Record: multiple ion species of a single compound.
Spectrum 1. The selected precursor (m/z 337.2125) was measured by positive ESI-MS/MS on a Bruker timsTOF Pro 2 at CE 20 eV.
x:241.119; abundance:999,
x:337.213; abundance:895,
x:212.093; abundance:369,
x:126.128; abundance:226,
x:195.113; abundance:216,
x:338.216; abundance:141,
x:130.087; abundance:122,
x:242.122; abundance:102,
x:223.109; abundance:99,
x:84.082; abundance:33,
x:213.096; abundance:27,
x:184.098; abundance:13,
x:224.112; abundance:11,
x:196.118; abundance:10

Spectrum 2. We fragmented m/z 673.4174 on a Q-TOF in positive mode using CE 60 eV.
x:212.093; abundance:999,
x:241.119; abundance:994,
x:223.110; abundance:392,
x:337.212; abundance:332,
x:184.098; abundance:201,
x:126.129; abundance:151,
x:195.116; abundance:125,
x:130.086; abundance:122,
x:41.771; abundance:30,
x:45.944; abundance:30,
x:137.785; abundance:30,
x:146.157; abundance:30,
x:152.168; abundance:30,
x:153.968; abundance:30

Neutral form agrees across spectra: 336.2052 from 337.2125 as [M+H]+; 336.2051 from 673.4174 as [2M+H]+.
What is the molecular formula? C18H28N2O4
Key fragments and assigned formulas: from the [M+H]+ precursor, 241.119 C11H17N2O4+; 212.093 C10H14NO4+; 195.113 C10H15N2O2+; 130.087 C6H12NO2+; 126.128 C8H16N+
Best-matching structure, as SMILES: O=C(O)C1CCCCN1C(=O)C1CC(=O)N(C2CCCCCC2)C1
